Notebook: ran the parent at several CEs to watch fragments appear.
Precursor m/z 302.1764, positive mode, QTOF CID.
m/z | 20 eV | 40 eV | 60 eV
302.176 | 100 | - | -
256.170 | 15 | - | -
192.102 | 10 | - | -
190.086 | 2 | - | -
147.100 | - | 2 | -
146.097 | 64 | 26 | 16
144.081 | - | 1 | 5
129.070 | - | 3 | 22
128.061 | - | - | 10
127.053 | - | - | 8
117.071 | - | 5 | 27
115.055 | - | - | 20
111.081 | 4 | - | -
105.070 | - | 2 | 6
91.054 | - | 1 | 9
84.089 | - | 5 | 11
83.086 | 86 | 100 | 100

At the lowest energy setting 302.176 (C18H24NO3+) is the base peak; at the highest, 83.086 (C6H11+) is.
adduct: [M+H]+
formula: C18H23NO3
smiles: CC1(C(=O)N2CCC(C(=O)O)(c3ccccc3)C2)CCCC1
